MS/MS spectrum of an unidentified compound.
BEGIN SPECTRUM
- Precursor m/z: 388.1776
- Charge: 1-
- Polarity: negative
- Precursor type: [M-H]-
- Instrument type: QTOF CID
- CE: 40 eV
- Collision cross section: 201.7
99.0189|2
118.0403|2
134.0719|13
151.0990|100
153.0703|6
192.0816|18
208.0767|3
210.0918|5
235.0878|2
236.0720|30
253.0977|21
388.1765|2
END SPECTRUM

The [M-H]- assignment implies a neutral mass of 388.1776 + 1.0073 = 389.1849 Da.
Of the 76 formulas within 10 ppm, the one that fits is C22H23N5O2 (-0.8 ppm, RDBE 14).
What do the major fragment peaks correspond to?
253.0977 C15H13N2O2-, loss of C7H9N3
236.0720 C15H10NO2-, loss of C7H12N4
192.0816 C14H10N-, loss of C8H12N4O2
151.0990 C7H11N4-, loss of C15H11NO2
134.0719 C7H8N3-, loss of C15H14N2O2
Spectrum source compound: O=C(NCC(=O)N1CCCCC1c1nc[nH]n1)c1ccc(-c2ccccc2)cc1, C22H23N5O2.
